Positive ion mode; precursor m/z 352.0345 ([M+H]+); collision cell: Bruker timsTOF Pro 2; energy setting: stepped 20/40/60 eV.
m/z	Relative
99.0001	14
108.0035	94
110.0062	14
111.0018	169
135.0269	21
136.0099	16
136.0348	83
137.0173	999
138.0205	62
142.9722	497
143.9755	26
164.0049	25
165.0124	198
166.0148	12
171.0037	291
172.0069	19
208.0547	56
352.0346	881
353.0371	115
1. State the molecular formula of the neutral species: C15H14ClN3OS2
2. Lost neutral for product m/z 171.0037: C7H7N3OS
3. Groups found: amide; thioether; benzene ring; imidazole; thiazole; aryl chloride
4. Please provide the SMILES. O=C(Cc1cn2ccsc2n1)NCCSc1ccc(Cl)cc1
5. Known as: N-{2-[(4-chlorophenyl)sulfanyl]ethyl}-2-{imidazo[2,1-b][1,3]thiazol-6-yl}acetamide
